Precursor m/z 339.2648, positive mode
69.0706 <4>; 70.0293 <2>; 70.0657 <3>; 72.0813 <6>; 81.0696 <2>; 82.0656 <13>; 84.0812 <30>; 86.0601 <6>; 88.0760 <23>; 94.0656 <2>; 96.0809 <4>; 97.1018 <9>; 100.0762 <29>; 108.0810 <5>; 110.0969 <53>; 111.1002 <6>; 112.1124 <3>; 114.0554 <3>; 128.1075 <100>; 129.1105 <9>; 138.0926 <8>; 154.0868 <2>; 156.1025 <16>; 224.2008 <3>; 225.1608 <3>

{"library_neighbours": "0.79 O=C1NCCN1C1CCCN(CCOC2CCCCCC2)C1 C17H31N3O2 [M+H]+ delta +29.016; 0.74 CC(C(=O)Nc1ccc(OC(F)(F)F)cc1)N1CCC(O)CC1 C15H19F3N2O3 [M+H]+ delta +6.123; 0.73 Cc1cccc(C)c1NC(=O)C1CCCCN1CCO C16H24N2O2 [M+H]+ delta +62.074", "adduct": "[M+H]+", "neutral_mass": "338.2569", "candidate_formulas": "C19H34N2O3 (+1.7 ppm), C17H36F2N2S (+2.4 ppm), C13H35N6O2P (+4.8 ppm), C12H31FN8O2 (+6.3 ppm), C14H32F2N6O (-9.0 ppm); 13 CHNOPSFCl formulas within 10 ppm", "formula": "C19H34N2O3", "diagnostic_ions": "100.0762 = methylene-morpholinium; 84.0812 = tetrahydropyridinium (piperidine type)", "smiles": "CC1CCCCC1OCCN1CCCC(C(=O)N2CCOCC2)C1", "instrument": "Bruker timsTOF Pro 2", "collision_energy": "60 eV", "ccs": "185.2"}
